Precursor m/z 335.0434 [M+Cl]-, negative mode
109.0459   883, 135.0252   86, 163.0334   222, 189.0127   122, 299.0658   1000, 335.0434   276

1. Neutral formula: C16H13FN2OS
2. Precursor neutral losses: ClH (hydrogen chloride) to 299.0658
3. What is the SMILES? c1cc2nc(C)sc2cc1NC(=O)Cc1ccc(F)cc1
4. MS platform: Orbitrap ID-X, MSn scans merged into one pseudo-MS2
5. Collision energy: merged NCE 15/20/40/60
